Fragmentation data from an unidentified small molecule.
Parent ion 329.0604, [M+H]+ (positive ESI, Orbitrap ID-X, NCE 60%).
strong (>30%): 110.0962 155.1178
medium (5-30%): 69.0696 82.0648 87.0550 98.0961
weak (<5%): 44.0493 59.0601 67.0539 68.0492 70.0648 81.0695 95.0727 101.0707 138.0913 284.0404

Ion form [M+H]+; neutral M computed as 329.0604 - 1.0073 = 328.0531.
Allowing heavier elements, C12H17BrN4O2 fits at -1.1 ppm (RDBE 6).
Observed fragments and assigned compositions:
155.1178 C8H15N2O+, loss of C4H3BrN2O
110.0962 C7H12N+, loss of C5H6BrN3O2
98.0961 C6H12N+, loss of C6H6BrN3O2
87.0550 C3H7N2O+, loss of C9H11BrN2O
69.0696 C5H9+, loss of C7H9BrN4O2
Likely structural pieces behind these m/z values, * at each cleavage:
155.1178 *CC1CCN(CC(N)=O)CC1
110.0962 *CC1CCN(C*)CC1
Match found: C12H17BrN4O2 / NC(=O)CN1CCC(COc2ncc(Br)cn2)CC1
